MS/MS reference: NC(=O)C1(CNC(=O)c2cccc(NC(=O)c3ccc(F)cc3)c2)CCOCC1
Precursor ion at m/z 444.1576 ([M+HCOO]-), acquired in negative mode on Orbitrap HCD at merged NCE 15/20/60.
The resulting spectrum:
398.1521:999[C21H21FN3O4-] 269.0733:403[C15H10FN2O2-] 173.0359:165[C9H5N2O2-] 128.0720:140[C6H10NO2-] 41.9985:130[CNO-] 110.0614:91[C6H8NO-] 267.0579:87 126.0564:46[C6H8NO2-] 98.0614:45[C5H8NO-] 108.0458:25[C6H6NO-] 145.0411:24[C8H5N2O-] 95.0305:24[C6H4F-] 214.0677:21[C13H9FNO-] 80.0507:21[C5H6N-]
